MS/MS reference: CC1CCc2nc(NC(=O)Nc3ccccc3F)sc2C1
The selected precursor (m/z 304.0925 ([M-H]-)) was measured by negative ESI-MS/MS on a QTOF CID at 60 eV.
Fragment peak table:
- DOMINANT: 90.0360, 110.0415 [C6H5FN-]
- INTERMEDIATE: 133.0763
- MINOR: 140.0528 [C7H10NS-]
